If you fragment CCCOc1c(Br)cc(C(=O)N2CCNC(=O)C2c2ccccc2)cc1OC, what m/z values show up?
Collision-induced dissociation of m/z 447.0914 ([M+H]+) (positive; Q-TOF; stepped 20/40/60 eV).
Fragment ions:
ProductMz: 172.9603,200.9553,228.9505,256.9692,270.9971,271.9931,314.0396,419.0976,447.0925
rel. int.: 0.05,0.13,1.00,0.05,0.22,0.50,0.36,0.40,0.34
CCS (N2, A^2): 199.3
